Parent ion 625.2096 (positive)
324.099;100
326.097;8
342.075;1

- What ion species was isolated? [2M+Na]+
- Formula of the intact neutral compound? C12H19N3O4S
- Which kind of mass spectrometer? Bruker timsTOF Pro 2
- Energy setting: 40 eV
- Collision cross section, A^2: 241.4
